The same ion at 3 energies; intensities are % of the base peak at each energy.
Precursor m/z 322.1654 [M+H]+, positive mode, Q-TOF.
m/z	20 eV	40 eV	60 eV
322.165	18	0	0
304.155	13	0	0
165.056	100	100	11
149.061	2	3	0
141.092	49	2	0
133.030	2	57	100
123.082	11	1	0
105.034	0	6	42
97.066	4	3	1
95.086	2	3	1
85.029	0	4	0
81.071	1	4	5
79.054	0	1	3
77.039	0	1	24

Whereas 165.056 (C9H9O3+) is the most intense fragment under gentle conditions, 133.030 (C8H5O2+) prevails under harsh ones.
- Base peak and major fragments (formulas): 304.155 C17H22NO4+, 165.056 C9H9O3+, 141.092 C8H13O2+, 133.030 C8H5O2+, 123.082 C8H11O+, 105.034 C7H5O+, 77.039 C6H5+
- What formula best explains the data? C17H23NO5
- Proposed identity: 2-methoxy-5-{[3-(oxan-2-yl)propanamido]methyl}benzoic acid
- Give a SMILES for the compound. C1CCOC(CCC(=O)NCc2ccc(OC)c(C(=O)O)c2)C1
